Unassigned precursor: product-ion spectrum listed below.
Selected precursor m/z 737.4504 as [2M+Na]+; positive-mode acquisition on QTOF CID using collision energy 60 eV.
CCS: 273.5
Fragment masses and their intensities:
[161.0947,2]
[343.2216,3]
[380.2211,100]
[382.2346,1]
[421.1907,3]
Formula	C22H31NO3
Smiles	CCOC1CC2(CCN(C(=O)CC3CCCc4cc(OC)ccc43)C2)C1
